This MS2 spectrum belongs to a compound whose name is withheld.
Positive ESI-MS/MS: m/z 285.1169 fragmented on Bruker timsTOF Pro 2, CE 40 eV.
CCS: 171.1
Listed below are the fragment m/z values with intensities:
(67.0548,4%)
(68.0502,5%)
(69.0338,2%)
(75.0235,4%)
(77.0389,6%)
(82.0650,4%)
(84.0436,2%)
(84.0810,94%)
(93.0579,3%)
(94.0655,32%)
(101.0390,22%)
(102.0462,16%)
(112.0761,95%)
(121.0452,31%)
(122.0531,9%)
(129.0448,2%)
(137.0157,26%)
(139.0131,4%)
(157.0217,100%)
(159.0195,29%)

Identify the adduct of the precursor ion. [M+H]+
Formula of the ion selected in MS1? C14H19ClFN2O+
For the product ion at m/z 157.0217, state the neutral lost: C6H12N2O
Proposed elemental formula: C14H18ClFN2O
Structural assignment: CC(NC(=O)C1CCNCC1)c1ccc(Cl)c(F)c1
